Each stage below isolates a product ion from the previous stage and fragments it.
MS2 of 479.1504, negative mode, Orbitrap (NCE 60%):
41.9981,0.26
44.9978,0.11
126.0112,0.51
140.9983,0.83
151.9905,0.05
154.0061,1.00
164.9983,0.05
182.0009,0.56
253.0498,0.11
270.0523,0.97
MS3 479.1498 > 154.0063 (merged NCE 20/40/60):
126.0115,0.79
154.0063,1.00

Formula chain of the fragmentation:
C22H25ClFN4O5- -(C15H20FN3O4)-> C7H5ClNO-
Q: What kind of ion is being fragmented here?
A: [M+HCOO]-
Q: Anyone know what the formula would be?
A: C21H24ClFN4O3
Q: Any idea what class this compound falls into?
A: N-phenylureas
Q: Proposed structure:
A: CC1CN(Cc2ccc(F)cc2)CCN1C(=O)COc1ccc(Cl)cc1NC(N)=O
